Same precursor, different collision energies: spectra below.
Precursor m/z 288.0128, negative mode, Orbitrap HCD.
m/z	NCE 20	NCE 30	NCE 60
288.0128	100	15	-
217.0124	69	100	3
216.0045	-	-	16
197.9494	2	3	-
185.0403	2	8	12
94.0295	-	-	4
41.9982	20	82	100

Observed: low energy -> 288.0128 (C14H7FNO3S-) base peak; high energy -> 41.9982 (CNO-) base peak.
Adduct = [M-H]-
Formula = C14H8FNO3S
Class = Organoheterocyclic compounds > Azolidines > Thiazolidines
Smiles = Fc1ccc(-c2ccc(C=C3SC(=O)NC3=O)o2)cc1
